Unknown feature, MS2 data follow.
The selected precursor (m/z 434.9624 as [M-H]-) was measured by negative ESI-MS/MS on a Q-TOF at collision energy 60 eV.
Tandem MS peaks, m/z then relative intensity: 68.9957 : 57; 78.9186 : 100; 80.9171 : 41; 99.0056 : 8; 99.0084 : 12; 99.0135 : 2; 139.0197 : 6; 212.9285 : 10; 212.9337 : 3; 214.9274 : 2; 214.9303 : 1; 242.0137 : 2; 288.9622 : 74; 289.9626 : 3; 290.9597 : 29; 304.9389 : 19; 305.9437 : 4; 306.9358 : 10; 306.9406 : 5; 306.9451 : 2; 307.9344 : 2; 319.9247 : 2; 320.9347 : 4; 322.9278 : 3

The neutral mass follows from [M-H]- as 434.9624 + 1.0073 = 435.9697 Da.
Allowing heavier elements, C15H12BrF3N2O3S fits at -1.7 ppm (RDBE 9).
Fragment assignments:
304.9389 C12H6BrN2OS-, loss of C3H5F3O2
288.9622 C12H6BrN2O2-, loss of C3H5F3OS
78.9186 Br-, loss of C15H11F3N2O3S; bromide
68.9957 CF3-, loss of C14H11BrN2O3S
Matched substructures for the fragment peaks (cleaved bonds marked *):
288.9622 *Oc1ncc(Br)cc1NC(=O)c1ccc(*)cc1
68.9957 *C(F)(F)F
Answer: N-[5-bromo-2-(2,2,2-trifluoroethoxy)pyridin-3-yl]-4-methanesulfinylbenzamide; C15H12BrF3N2O3S; CS(=O)c1ccc(C(=O)Nc2cc(Br)cnc2OCC(F)(F)F)cc1
